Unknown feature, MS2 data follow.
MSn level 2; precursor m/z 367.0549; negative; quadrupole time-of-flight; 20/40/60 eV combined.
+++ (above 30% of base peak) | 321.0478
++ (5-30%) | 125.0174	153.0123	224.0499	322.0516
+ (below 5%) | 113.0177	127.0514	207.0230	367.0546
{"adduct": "[M+HCOO]-", "formula": "C13H14N4O2S2", "smiles": "O=C(NCc1cscn1)C1CC1C(=O)NCc1cscn1", "name": "(1R,2R)-N1,N2-bis[(1,3-thiazol-4-yl)methyl]cyclopropane-1,2-dicarboxamide"}
